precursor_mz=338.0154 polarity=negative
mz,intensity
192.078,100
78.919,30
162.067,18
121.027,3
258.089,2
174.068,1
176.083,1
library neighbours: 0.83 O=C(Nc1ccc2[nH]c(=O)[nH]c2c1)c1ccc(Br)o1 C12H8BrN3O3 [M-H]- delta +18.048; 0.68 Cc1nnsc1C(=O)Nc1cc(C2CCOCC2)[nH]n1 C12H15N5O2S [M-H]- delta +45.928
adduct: [M-H]-
formula: C13H14BrN3O3
fragments: 192.078 C9H10N3O2-; 162.067 C8H8N3O-; 78.919 Br-
diagnostic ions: 78.919 = bromide
smiles: O=C(Nc1cc(C2CCCOC2)[nH]n1)c1ccc(Br)o1
instrument: Bruker timsTOF Pro 2
collision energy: 40 eV
ccs: 175.5
